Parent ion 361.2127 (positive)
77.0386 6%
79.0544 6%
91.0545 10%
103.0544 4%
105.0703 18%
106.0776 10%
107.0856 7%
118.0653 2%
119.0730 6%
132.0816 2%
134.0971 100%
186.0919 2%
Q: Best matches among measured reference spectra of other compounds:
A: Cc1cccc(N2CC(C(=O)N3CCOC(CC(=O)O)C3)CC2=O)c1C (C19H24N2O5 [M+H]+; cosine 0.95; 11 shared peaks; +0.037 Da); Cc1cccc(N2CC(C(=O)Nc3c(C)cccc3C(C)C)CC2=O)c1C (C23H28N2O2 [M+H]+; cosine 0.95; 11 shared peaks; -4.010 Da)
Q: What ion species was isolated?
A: [M+H]+
Q: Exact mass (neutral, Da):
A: 360.2049
Q: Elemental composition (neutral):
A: C20H28N2O4
Q: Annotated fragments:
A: 134.0971 C9H12N+; 119.0730 C8H9N+; 107.0856 C8H11+; 106.0776 C8H10+; 105.0703 C8H9+; 91.0545 C7H7+; 79.0544 C6H7+; 77.0386 C6H5+
Q: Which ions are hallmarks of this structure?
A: 77.0386 = phenyl
Q: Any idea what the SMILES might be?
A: CCCC(CNC(=O)C1CCC(=O)N(c2ccc(C)c(C)c2)C1)C(=O)O
Q: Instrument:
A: Bruker timsTOF Pro 2
Q: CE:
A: 60 eV
Q: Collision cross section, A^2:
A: 193.3
